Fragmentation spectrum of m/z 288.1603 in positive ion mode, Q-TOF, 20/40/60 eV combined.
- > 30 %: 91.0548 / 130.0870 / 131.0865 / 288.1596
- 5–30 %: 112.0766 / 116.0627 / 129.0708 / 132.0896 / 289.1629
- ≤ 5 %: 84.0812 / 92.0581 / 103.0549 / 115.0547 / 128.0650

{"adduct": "[M+H]+", "neutral_mass": "287.1521", "formula": "C17H21NO3", "precursor_ion": "C17H22NO3+", "fragments": "131.0865 C10H11+; 130.0870 C6H12NO2+; 129.0708 C10H9+; 112.0766 C6H10NO+; 91.0548 C7H7+", "rdbe": "8", "smiles": "O=C(O)C1CCN(C(=O)C2CCCc3ccccc32)CC1", "name": "1-(1,2,3,4-tetrahydronaphthalene-1-carbonyl)piperidine-4-carboxylic acid"}
